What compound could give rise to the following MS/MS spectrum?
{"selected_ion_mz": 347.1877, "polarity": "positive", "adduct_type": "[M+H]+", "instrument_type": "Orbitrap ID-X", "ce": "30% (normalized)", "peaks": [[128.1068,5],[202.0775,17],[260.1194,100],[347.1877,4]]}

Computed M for [M+H]+: 347.1877 - 1.0073 = 346.1804
formula_candidates=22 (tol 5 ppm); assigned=C18H23FN4O2; error=-0.2 ppm; rdbe=9
Can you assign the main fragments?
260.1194 C14H15FN3O+, loss of morpholine (C4H9NO)
202.0775 C11H9FN3+, loss of C7H15NO2
128.1068 C7H14NO+, loss of C11H10FN3O
Substructures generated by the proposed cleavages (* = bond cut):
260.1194 *CC(C)NC(=O)c1cc(F)cc2nc(C)c(C)nc12
128.1068 *C(C)CN1CCOCC1
With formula C18H23FN4O2, the structure that explains the spectrum is Cc1nc2cc(F)cc(C(=O)NC(C)CN3CCOCC3)c2nc1C.
Because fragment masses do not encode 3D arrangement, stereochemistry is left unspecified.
